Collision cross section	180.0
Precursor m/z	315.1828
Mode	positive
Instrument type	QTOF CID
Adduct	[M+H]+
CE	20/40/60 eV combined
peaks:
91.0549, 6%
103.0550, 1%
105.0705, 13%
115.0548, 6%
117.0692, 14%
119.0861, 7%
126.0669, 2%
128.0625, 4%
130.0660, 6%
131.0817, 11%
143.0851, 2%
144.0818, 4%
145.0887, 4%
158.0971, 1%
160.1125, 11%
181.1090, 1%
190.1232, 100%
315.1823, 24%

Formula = C17H22N4O2
Smiles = Cc1ccccc1C1CN(Cc2nnc3n2CCOC3)CCO1
